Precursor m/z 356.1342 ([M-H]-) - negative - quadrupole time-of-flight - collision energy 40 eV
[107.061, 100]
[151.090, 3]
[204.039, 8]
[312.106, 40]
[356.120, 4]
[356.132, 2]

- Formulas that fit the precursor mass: C15H18F3N5O2 (+0.6 ppm), C12H25ClFN5O2S (+3.7 ppm), C14H22F3NO6 (+4.4 ppm), C17H19N5O4 (-6.2 ppm); 64 CHNOPSFCl formulas within 10 ppm
- What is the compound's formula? C15H18F3N5O2
- 2D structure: CC1Cc2c(C(=O)NCc3cc(C(F)(F)F)n(C)n3)n[nH]c2C(C)O1
